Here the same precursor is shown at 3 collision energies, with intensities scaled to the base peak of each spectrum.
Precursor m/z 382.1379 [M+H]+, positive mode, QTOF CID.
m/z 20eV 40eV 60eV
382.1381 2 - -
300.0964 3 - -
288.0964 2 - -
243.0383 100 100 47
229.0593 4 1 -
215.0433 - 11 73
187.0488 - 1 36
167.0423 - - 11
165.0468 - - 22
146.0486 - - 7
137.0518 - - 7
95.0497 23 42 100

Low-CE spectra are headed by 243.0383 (C10H6F3N2O2+); high-CE spectra are headed by 95.0497 (C6H7O+).
Which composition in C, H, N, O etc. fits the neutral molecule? C18H18F3N3O3. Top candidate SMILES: CCN(Cc1occc1C)C(=O)c1ccc2c(c1)[nH]c(=O)n2CC(F)(F)F.
